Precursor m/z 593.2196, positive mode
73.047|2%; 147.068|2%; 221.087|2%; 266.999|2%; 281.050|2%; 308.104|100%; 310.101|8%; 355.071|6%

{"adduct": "[2M+Na]+", "formula": "C12H19N3O3S", "rdbe": "5", "instrument": "Bruker timsTOF Pro 2", "collision_energy": "20/40/60 eV combined", "ccs": "229.6"}
